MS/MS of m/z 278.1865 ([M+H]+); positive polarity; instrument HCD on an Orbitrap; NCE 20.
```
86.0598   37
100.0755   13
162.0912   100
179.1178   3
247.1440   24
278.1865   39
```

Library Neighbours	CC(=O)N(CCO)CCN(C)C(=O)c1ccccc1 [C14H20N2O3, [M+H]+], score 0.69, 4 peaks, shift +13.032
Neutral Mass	277.1790
Candidate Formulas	C15H23N3O2 (+0.7 ppm), C8H23N9S (-1.8 ppm), C12H24FN3O3 (-3.4 ppm), C10H24ClN7 (+3.8 ppm)
Formula	C15H23N3O2
Precursor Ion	C15H24N3O2+
Fragments	247.1440 C14H19N2O2+; 162.0912 C10H12NO+; 86.0598 C4H8NO+
Neutral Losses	CH5N (methylamine) to 247.1440
Smiles	CNCCCC(=O)NC(C)c1cccc(NC(C)=O)c1
